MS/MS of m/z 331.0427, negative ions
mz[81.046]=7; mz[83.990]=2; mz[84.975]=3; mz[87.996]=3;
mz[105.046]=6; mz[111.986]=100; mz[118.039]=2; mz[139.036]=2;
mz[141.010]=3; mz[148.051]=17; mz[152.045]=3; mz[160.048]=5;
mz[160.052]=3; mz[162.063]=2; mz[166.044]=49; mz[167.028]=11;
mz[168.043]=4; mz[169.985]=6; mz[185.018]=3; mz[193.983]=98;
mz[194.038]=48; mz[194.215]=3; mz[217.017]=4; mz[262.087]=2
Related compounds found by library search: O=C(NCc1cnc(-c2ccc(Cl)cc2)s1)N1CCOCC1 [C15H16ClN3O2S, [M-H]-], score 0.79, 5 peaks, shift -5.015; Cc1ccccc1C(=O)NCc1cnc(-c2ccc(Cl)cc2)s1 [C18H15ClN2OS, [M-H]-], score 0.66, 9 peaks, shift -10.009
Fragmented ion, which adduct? [M-H]-
Candidate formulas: C15H13ClN4OS (+0.4 ppm), C11H3F3N10 (+1.7 ppm), C10H15F3N2O3S2 (+7.1 ppm); 107 CHNOPSFCl formulas within 10 ppm
Chemical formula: C15H13ClN4OS
Give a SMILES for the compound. Cn1nccc1C(=O)NCc1cnc(-c2ccc(Cl)cc2)s1
Name: N-{[2-(4-chlorophenyl)-1,3-thiazol-5-yl]methyl}-1-methyl-1H-pyrazole-5-carboxamide
MS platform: Bruker timsTOF Pro 2
Collision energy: 40 eV
CCS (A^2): 181.0
